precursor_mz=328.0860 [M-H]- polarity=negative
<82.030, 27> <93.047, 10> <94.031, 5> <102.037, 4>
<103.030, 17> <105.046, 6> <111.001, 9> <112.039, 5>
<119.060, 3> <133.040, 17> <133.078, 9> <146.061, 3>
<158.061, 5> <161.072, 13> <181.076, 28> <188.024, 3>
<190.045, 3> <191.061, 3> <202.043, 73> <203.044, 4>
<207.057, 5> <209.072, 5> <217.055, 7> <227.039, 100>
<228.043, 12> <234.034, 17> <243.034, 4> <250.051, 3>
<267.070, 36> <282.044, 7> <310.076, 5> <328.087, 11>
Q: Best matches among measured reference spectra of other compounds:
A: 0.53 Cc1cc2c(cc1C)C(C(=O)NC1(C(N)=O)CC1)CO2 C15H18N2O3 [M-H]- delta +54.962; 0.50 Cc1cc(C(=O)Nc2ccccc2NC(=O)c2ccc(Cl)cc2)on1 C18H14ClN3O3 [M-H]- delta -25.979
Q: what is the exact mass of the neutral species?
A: 329.0931
Q: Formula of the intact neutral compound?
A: C17H16ClN3O2
Q: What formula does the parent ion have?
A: C17H15ClN3O2-
Q: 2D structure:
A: O=C1CCC(C(=O)NC(c2cccc(Cl)c2)c2ccccn2)N1
Q: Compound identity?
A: (2R)-N-[(3-chlorophenyl)(pyridin-2-yl)methyl]-5-oxopyrrolidine-2-carboxamide
Q: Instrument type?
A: Bruker timsTOF Pro 2
Q: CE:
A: 40 eV
Q: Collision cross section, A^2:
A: 181.3
